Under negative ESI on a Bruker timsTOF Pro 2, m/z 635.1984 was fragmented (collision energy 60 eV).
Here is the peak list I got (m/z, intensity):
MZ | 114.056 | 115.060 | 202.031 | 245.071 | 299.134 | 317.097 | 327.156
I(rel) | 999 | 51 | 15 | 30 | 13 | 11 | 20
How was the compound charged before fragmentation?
[2M-H]-
Formula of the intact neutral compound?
C16H15FN2O4
Anyone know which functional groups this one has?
carboxylic acid; amide; benzene ring; pyrrolidine; aryl fluoride
Annotation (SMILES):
O=C(O)C1CCCN1C(=O)Cc1coc(-c2ccc(F)cc2)n1
